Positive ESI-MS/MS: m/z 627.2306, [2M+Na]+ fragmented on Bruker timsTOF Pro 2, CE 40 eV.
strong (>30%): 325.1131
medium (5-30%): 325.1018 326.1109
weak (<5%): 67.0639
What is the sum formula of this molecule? C15H18N4OS
